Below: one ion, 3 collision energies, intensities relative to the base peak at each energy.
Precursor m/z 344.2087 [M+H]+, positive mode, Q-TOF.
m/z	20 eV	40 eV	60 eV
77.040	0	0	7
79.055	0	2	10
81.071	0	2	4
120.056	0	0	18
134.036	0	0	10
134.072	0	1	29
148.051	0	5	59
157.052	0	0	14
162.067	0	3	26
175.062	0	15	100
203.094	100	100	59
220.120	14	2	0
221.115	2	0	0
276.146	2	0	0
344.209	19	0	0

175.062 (C8H7N4O+) becomes the base peak at high energy, while 203.094 (C10H11N4O+) holds that role at low energy.
Best-fit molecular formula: C18H25N5O2
In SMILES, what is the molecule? CCn1cc(-c2nn(C)cc2C(=O)NC2CCOC3(CCC3)C2)cn1
